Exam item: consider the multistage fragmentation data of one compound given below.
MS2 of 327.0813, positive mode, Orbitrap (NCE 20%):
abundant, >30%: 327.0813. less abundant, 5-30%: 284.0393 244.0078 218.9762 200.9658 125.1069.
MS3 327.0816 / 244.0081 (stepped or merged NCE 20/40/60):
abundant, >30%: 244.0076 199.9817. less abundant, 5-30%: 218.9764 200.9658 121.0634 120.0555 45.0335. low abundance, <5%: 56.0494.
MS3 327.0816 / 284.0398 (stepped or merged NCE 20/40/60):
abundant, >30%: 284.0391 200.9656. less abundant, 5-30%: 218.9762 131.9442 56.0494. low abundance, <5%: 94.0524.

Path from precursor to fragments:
C13H20BrN4O+, minus C5H9N gives C8H11BrN3O+
C13H20BrN4O+, minus C2H5N gives C11H15BrN3O+
Q: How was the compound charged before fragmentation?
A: [M+H]+
Q: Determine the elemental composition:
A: C13H19BrN4O
Q: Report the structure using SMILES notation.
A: Cc1c(Br)c(C(=O)N2CCN3CCCC3C2)nn1C
